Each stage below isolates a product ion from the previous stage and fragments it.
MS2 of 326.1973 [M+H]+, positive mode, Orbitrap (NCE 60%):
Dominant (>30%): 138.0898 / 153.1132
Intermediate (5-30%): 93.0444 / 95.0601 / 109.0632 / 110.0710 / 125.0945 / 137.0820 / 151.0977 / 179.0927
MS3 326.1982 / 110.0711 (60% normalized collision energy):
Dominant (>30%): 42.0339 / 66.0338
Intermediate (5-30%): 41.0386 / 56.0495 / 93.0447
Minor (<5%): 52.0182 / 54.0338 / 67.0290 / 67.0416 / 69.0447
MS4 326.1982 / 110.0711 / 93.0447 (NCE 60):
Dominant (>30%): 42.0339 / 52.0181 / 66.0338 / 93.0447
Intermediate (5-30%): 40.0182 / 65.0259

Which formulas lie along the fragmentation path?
C18H24N5O+, minus C13H16N2O gives C5H8N3+, minus H3N gives C5H5N2+
Question: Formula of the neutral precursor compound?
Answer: C18H23N5O
Question: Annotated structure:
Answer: Cc1cc(NC(=O)NC2Cc3ccccc3C2C)c(N(C)C)nn1
